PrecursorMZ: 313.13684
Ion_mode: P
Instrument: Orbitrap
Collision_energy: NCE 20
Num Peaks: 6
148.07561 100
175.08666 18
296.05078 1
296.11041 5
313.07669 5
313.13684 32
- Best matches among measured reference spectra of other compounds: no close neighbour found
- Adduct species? [M+H-H2O]+
- Molecular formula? C18H22N2O2S
- Which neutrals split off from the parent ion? H3N (ammonia) to 296.11041
- Suggested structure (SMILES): O=C(NCC1(O)CCCc2sccc21)c1cccc(N(C)C)c1
